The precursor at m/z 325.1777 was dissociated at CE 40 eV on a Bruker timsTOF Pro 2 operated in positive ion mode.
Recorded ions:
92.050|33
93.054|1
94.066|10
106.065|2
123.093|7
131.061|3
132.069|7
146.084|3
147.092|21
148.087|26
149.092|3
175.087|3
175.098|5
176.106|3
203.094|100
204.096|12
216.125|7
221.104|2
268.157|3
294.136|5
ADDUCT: [M+H]+
NEUTRAL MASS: 324.1699
FORMULA: C17H20N6O
PRECURSOR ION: C17H21N6O+
FRAGMENTS: 216.125 C11H14N5+; 203.094 C10H11N4O+; 123.093 C7H11N2+; 94.066 C6H8N+; 92.050 C6H6N+
RDBE: 11
SMILES: Cc1nn(C)c(C)c1-c1cc(C(=O)N(C)Cc2cccnc2)[nH]n1
